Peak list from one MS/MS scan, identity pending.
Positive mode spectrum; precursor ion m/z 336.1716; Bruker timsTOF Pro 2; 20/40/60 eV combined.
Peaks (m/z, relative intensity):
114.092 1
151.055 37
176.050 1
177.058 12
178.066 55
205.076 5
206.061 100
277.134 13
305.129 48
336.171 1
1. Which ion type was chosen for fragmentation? [M+H]+
2. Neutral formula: C20H21N3O2
3. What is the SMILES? CNC(=O)C(C)(C)CNC(=O)c1ccccc1-c1ccccc1C#N
4. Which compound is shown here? 3-({2'-cyano-[1,1'-biphenyl]-2-yl}formamido)-N,2,2-trimethylpropanamide
